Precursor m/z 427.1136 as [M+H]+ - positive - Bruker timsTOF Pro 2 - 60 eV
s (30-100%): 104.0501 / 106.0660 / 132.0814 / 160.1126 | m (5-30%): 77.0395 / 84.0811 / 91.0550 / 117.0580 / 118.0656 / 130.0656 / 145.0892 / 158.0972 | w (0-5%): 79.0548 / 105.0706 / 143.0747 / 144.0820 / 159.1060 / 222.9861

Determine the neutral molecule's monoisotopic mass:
426.1055
Formula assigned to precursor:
C21H24BrN4O+
Fragment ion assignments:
160.1126 C11H14N+; 158.0972 C11H12N+; 145.0892 C10H11N+; 132.0814 C9H10N+; 118.0656 C8H8N+; 106.0660 C7H8N+; 104.0501 C7H6N+; 77.0395 C6H5+
Note: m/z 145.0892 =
C10H11N+
Precursor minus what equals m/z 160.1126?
C10H10BrN3O
Substructure-indicative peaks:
84.0811 = tetrahydropyridinium (piperidine type), 77.0395 = phenyl
Best-fit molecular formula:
C21H23BrN4O
Q: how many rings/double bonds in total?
12
Does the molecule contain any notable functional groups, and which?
tertiary amine, aniline nitrogen, benzene ring, piperidine, aryl bromide
Structure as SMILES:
CN(Cc1nc(-c2cccc(Br)c2)no1)C1CCN(c2ccccc2)CC1
